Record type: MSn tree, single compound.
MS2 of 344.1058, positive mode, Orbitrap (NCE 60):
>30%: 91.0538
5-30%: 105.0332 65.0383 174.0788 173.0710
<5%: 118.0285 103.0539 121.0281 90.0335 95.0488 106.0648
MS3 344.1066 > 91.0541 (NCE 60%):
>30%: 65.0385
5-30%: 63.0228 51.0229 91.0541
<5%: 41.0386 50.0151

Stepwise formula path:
C17H18N3O3S+ -(C10H11N3O3S)-> C7H7+
Question: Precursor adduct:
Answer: [M+H]+
Question: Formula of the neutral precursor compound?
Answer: C17H17N3O3S
Question: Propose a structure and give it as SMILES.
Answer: CCc1nnc(-c2cccc(S(=O)(=O)NCc3ccccc3)c2)o1
Question: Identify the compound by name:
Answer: N-benzyl-3-(5-ethyl-1,3,4-oxadiazol-2-yl)benzene-1-sulfonamide
